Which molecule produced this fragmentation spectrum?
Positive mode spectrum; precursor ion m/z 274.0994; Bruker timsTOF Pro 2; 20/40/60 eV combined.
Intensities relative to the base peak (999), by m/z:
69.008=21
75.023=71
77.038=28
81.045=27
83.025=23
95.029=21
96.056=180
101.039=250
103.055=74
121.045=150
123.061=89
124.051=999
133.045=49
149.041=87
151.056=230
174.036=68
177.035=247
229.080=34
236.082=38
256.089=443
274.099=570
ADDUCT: [M+H]+
NEUTRAL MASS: 273.0914
PRECURSOR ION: C14H13FN3O2+
FRAGMENTS: 256.089 C14H11FN3O+; 124.051 C5H6N3O+; 101.039 C8H5+
FORMULA: C14H12FN3O2
GROUPS: amide, benzene ring, furan, pyrazole, aryl fluoride
SMILES: Cc1c(C(=O)Nc2ccn(C)n2)oc2ccc(F)cc12
